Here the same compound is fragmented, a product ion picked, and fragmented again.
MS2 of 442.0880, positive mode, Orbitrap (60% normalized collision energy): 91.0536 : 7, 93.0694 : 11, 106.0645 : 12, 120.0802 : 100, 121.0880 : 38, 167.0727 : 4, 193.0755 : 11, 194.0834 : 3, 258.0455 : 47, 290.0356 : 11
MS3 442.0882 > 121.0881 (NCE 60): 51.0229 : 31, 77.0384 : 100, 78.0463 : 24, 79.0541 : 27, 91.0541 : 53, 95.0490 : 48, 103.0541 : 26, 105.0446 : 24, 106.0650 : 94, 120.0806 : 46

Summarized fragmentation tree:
C21H20N3O4S2+ -(C13H9N2O4S2)-> C8H11N+
- Identify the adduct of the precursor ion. [M+H]+
- Molecular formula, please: C21H19N3O4S2
- Common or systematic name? N-(2,5-dimethylphenyl)-4-[(1,1-dioxido-1,2-benzisothiazol-3-yl)amino]benzenesulfonamide
- SMILES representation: c1cccc2c1S(=O)(=O)N=C2Nc1ccc(S(=O)(=O)Nc2cc(C)ccc2C)cc1
